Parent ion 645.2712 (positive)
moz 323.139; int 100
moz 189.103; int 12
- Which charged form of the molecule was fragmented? [2M+H]+
- Mass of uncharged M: 322.1317
- Elemental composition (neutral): C19H18N2O3
- Formula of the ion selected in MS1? C38H37N4O6+
- Fragment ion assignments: 323.139 C19H19N2O3+, 189.103 C11H13N2O+
- Give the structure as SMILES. n1c(C)coc1-c1ccc(C)c(NC(=O)Cc2cccc(O)c2)c1
- Which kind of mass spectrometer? Bruker timsTOF Pro 2
- CE: 20/40/60 eV combined
- CCS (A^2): 235.7
